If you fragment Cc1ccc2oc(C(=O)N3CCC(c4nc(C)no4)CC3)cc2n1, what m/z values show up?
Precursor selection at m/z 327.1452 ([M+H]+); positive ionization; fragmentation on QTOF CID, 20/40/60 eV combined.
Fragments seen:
# low abundance, below 5%
243.1133 [C14H15N2O2+]; 79.0547; 270.1243; 147.0672; 83.0246 [C3H3N2O+]
# less abundant, 5-30%
134.0604 [C8H8NO+]; 104.0499 [C7H6N+]; 162.0552 [C9H8NO2+]; 106.0656 [C7H8N+]; 77.0391; 133.0526
# abundant, above 30% of base peak
327.1459 [C17H19N4O3+]; 160.0398 [C9H6NO2+]
CCS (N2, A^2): 187.4
